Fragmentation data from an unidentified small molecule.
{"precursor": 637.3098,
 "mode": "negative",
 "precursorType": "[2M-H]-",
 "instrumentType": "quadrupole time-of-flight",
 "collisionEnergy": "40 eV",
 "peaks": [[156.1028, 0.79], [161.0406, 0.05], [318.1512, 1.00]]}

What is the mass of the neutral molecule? 319.1584
Composition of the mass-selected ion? C36H43F2N2O6-
Major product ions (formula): 318.1512 C18H21FNO3-, 161.0406 C10H6FO-, 156.1028 C8H14NO2-
Which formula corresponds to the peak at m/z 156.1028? C8H14NO2-
What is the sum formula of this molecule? C18H22FNO3
Ring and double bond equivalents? 8
Substructures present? carboxylic acid; amide; benzene ring; piperidine; aryl fluoride
Assigned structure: O=C(O)CCC1CCCN(C(=O)CC=Cc2ccc(F)cc2)C1
